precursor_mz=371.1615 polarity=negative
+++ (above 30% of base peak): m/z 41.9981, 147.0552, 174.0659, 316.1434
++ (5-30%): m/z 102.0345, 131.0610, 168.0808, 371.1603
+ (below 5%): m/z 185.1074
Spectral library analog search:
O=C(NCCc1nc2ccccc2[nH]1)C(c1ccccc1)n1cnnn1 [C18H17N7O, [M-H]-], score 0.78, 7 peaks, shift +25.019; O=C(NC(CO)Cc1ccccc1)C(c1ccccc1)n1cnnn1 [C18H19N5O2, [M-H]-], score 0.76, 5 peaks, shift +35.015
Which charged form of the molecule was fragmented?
[M-H]-
What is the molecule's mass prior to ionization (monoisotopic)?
372.1699
Which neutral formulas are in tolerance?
C13H30ClN4O4P (-1.5 ppm), C21H20N6O (-2.9 ppm), C13H27ClF2N6S (+3.6 ppm), C15H24F4N2O4 (+4.2 ppm), C15H25ClF4N4 (-4.3 ppm); 39 CHNOPSFCl formulas within 5 ppm
Provide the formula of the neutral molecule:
C21H20N6O
Peak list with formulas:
185.1074 C12H13N2-; 168.0808 C12H10N-; 102.0345 C7H4N-; 41.9981 CNO-
Functional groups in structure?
amide; benzene ring; indole
Write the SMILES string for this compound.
O=C(NC1CCCc2c1[nH]c1ccccc21)C(c1ccccc1)n1cnnn1
MS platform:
Orbitrap ID-X
Which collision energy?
NCE 15/20/60 merged
